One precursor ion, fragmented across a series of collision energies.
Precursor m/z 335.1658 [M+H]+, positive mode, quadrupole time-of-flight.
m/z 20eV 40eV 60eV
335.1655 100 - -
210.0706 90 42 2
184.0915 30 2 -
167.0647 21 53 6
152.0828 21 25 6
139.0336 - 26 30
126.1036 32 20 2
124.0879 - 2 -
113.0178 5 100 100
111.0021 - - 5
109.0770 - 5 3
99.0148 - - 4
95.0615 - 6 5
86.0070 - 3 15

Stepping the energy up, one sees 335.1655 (C15H23N6OS+) lose its lead to 113.0178 (C4H5N2S+).
1. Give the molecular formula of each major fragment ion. 210.0706 C9H12N3OS+, 184.0915 C8H14N3S+, 167.0647 C8H11N2S+, 152.0828 C7H10N3O+, 139.0336 C6H7N2S+, 126.1036 C6H12N3+, 113.0178 C4H5N2S+, 86.0070 C3H4NS+
2. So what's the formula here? C15H22N6OS
3. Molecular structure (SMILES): CCc1nn(C)cc1NC(=O)NC1CCN(c2nccs2)CC1
